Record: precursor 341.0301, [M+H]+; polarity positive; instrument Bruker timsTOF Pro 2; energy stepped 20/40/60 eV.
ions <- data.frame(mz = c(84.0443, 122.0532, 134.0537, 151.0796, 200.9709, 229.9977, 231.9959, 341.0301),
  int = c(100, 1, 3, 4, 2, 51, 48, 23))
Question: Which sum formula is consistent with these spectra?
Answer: C14H14BrFN2O2
Question: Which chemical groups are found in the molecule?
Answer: amide; lactam; benzene ring; aryl fluoride; aryl bromide
Question: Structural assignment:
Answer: C1(C(=O)N2CCc3c(Br)ccc(F)c3C2)CCC(=O)N1
Question: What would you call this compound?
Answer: (5R)-5-(5-bromo-8-fluoro-1,2,3,4-tetrahydroisoquinoline-2-carbonyl)pyrrolidin-2-one
